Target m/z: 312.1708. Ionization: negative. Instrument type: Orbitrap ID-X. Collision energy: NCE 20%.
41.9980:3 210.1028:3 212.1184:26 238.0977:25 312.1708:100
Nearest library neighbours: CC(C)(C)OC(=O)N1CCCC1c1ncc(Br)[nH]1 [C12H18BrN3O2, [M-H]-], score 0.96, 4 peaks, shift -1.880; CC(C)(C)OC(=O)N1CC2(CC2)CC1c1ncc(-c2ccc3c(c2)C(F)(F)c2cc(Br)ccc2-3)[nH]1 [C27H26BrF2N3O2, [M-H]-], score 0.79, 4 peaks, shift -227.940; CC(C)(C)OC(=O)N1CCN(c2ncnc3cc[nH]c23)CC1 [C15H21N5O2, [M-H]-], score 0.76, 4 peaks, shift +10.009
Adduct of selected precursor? [M-H]-
What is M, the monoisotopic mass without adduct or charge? 313.1790
So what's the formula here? C18H23N3O2
Assign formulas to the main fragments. 238.0977 C14H12N3O-, 212.1184 C13H14N3-, 41.9980 CNO-
Which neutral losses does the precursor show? C5H8O2 (a Boc group, as isobutene + CO2) to 212.1184
Characteristic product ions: 41.9980 = cyanate
Structure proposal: CC(C)(C)OC(=O)N1CCCC1c1ncc(-c2ccccc2)[nH]1
